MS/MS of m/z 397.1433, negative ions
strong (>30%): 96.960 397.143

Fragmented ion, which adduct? [M+Cl]-
So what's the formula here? C21H22N4O2
Molecular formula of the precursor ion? C21H22ClN4O2-
Instrument: Orbitrap ID-X
Energy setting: 15% (normalized)
